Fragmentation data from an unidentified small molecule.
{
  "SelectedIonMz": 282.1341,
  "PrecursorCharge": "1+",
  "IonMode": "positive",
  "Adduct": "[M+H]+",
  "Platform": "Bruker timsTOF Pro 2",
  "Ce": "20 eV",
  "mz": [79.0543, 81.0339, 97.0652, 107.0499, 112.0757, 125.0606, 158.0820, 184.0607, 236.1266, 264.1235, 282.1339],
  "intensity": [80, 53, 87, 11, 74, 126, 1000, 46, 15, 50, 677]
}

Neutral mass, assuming [M+H]+: 282.1341 - 1.0073 = 281.1268 Da.
Q: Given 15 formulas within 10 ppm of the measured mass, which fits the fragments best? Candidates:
C14H19NO5 +1.8 ppm, 99%
C11H20FNO6 -2.3 ppm, 88%
C12H21F2NO2S +2.6 ppm, 99%
C9H20ClN5O3 +4.8 ppm, 83%
C8H20N5O4P +5.5 ppm, 96%
Fragment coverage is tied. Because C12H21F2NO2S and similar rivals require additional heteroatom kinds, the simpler C14H19NO5 is chosen (+1.8 ppm; RDBE 6).
Explaining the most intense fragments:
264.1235 C14H18NO4+, loss of water (H2O)
158.0820 C7H12NO3+, loss of C7H8O2
125.0606 C7H9O2+, loss of C7H11NO3
112.0757 C6H10NO+, loss of C8H10O4
97.0652 C6H9O+, loss of C8H11NO4
81.0339 C5H5O+, loss of C9H15NO4
79.0543 C6H7+, loss of C8H13NO5
Annotation: O=C(C1CC2CCC1O2)N1CC2CCOC2(C(=O)O)C1, C14H19NO5
